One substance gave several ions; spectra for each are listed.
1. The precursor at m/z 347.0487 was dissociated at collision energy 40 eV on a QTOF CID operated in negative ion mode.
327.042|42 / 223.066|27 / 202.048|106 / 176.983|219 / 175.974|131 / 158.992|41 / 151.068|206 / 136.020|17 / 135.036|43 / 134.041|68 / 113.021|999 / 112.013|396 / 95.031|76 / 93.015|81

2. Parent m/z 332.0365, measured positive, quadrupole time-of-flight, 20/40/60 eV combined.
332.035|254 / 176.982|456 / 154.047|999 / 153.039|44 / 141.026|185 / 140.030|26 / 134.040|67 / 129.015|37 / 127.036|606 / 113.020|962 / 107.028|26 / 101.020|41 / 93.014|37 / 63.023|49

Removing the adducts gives 348.0560 from 347.0487 as [M-H]-, 348.0558 from 332.0365 as [M+H-NH3]+.
- What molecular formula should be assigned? C14H12F4N2O2S
- Which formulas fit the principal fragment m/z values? from the [M-H]- precursor, 176.983 C6H3F2O2S-; 151.068 C8H8FN2-; 113.021 C6H3F2-; 112.013 C6H2F2-; 93.015 C6H2F-
- Putative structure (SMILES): c1(F)cc(F)ccc1C(N)CNS(=O)(=O)c1cccc(F)c1F
